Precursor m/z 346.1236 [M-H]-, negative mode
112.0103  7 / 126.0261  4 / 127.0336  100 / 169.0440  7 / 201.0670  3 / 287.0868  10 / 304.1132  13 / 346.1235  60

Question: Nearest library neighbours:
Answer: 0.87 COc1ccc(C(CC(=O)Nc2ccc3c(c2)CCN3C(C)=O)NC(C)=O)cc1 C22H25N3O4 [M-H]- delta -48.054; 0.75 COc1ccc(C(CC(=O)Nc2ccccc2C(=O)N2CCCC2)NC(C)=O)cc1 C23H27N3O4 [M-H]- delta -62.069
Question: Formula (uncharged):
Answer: C17H21N3O3S
Question: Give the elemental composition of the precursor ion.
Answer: C17H20N3O3S-
Question: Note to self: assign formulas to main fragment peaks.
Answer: 304.1132 C15H18N3O2S-, 287.0868 C15H15N2O2S-, 127.0336 C5H7N2S-
Question: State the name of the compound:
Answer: N-(4,5-dimethyl-1,3-thiazol-2-yl)-3-acetamido-3-(4-methoxyphenyl)propanamide
Question: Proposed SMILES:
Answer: COc1ccc(C(CC(=O)Nc2nc(C)c(C)s2)NC(C)=O)cc1
Question: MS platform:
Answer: Bruker timsTOF Pro 2
Question: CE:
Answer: stepped 20/40/60 eV
Question: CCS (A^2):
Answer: 189.7
